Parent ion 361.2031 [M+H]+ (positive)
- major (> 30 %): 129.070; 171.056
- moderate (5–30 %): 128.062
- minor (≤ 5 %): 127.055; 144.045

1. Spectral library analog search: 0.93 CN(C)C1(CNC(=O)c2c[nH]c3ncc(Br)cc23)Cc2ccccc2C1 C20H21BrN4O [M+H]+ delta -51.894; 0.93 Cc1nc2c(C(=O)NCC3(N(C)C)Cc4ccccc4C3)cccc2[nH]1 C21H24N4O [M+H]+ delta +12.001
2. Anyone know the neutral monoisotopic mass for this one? 360.1950
3. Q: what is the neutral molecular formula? C22H24N4O
4. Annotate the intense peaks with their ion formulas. 171.056 C10H7N2O+, 129.070 C10H9+, 128.062 C10H8+, 127.055 C10H7+
5. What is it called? N-{[2-(dimethylamino)-2,3-dihydro-1H-inden-2-yl]methyl}-3-phenyl-1H-pyrazole-4-carboxamide
6. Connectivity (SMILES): CN(C)C1(CNC(=O)c2c[nH]nc2-c2ccccc2)Cc2ccccc2C1
7. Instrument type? Bruker timsTOF Pro 2
8. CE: 40 eV
9. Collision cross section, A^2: 188.5
